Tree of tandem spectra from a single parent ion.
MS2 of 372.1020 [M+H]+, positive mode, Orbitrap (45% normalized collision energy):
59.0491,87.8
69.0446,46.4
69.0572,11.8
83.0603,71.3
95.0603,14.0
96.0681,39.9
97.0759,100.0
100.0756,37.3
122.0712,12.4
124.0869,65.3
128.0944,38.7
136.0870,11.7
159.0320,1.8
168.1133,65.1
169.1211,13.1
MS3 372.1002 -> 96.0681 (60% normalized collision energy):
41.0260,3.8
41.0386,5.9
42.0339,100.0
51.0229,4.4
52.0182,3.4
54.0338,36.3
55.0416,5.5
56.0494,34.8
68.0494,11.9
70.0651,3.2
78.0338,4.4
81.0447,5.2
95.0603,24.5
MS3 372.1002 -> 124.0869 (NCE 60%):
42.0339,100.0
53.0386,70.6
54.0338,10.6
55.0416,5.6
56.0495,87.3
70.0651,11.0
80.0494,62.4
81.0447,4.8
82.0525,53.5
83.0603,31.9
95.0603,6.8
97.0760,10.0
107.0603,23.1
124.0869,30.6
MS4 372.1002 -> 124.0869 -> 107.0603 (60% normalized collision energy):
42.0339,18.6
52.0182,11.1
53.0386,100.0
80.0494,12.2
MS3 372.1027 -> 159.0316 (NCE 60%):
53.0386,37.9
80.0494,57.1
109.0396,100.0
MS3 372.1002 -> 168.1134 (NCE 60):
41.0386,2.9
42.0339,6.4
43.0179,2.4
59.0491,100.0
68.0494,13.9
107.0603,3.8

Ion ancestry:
C15H19FN3O5S+ -(C10H11FNO5S)-> C5H8N2+
C15H19FN3O5S+ -(C9H9FO5S)-> C6H10N3+ -(H3N)-> C6H7N2+
C15H19FN3O5S+ -(C7H5FO4S)-> C8H14N3O+
Q: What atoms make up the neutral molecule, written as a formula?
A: C15H18FN3O5S
Q: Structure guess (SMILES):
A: COCCn1nc(C)c(NS(=O)(=O)c2ccc(C(=O)O)c(F)c2)c1C
